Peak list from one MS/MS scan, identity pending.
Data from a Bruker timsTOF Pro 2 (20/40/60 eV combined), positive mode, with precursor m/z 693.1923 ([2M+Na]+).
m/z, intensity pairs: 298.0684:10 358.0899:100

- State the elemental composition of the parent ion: C32H34N2NaO14+
- Major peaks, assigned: 358.0899 C16H17NNaO7+; 298.0684 C14H13NNaO5+
- Candidate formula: C16H17NO7
- How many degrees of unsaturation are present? 9
- Connectivity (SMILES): CC(=O)OCC(CO)NC(=O)COc1ccc2ccc(=O)oc2c1
